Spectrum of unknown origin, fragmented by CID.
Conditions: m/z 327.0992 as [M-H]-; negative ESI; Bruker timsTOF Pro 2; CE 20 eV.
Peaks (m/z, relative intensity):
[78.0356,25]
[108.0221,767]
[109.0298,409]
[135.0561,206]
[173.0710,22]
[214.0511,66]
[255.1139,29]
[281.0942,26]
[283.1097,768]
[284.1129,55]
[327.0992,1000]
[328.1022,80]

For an [M-H]- ion, the uncharged species has mass 327.0992 + 1.0073 = 328.1065 Da.
68 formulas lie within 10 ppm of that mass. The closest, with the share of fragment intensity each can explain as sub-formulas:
C10H16N8O3S -0.4 ppm, 82%
C17H16N2O5 +1.7 ppm, 84%
C15H18F2N2O2S +2.4 ppm, 84%
C14H20ClF3O3 +3.6 ppm, 81%
C9H20N4O7S +3.7 ppm, 84%
Equal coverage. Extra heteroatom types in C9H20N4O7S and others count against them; C17H16N2O5 stands (+1.7 ppm, RDBE 11).
Main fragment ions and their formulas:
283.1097 C16H15N2O3-, loss of carbon dioxide (CO2)
135.0561 C7H7N2O-, loss of C10H8O4
109.0298 C6H5O2-, loss of C11H10N2O3
108.0221 C6H4O2-, loss of C11H11N2O3
Likely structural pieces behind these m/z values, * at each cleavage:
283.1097 *c1ccc(C(=O)N(C)CC2COc3ccccc3O2)cn1
135.0561 *c1ccc(C(=O)N(*)C)cn1
109.0298 *Oc1ccccc1O*
108.0221 *Oc1ccccc1O*
The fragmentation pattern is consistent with CN(CC1COc2ccccc2O1)C(=O)c1ccc(C(=O)O)nc1, formula C17H16N2O5.
